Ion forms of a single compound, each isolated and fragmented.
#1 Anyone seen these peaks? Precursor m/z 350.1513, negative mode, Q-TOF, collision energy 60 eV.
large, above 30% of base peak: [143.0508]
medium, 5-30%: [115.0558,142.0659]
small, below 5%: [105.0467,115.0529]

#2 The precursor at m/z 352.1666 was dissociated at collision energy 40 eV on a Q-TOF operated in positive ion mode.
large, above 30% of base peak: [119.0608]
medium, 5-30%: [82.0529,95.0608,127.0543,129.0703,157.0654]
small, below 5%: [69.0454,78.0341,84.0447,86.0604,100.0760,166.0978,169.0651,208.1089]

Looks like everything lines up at 351.1586 from 350.1513 as [M-H]-, 351.1593 from 352.1666 as [M+H]+ neutral.
- Top-ranked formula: C20H21N3O3
- Main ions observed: from the [M+H]+ precursor, 157.0654 C11H9O+, 129.0703 C10H9+, 119.0608 C7H7N2+, 95.0608 C5H7N2+, 82.0529 C4H6N2+
- Annotation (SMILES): COC1CC(c2ncc[nH]2)N(C(=O)COc2ccc3ccccc3c2)C1
